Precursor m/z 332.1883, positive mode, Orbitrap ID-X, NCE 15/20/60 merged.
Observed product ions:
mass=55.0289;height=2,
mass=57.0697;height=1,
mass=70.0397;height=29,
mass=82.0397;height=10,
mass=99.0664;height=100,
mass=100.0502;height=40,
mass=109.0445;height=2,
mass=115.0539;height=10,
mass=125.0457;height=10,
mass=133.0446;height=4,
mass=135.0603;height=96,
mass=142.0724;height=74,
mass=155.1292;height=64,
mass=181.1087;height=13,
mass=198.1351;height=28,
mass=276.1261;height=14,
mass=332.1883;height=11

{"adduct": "[M+H]+", "neutral_mass": "331.1808", "precursor_ion": "C17H23FN5O+", "fragments": "155.1292 C7H15N4+, 142.0724 C4H8N5O+, 135.0603 C9H8F+, 99.0664 C3H7N4+, 70.0397 C2H4N3+", "formula": "C17H22FN5O", "rdbe": "9", "groups": "urea, benzene ring, aryl fluoride", "smiles": "CC(C)(C)n1ncnc1CNC(=O)NC1CCc2cc(F)ccc21"}
